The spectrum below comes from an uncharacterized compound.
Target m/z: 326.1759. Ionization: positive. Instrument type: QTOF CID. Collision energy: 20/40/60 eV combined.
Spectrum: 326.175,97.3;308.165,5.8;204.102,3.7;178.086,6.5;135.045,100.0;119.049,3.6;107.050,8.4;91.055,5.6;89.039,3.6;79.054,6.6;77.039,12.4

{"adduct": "[M+H]+", "formula": "C20H23NO3", "groups": "carboxylic acid, alcohol, tertiary amine, benzene ring, piperidine", "smiles": "c1(CN2CCC(c3ccccc3)C(CO)C2)cccc(C(=O)O)c1", "name": "rac-3-{[(3R,4R)-3-(hydroxymethyl)-4-phenylpiperidin-1-yl]methyl}benzoic acid"}
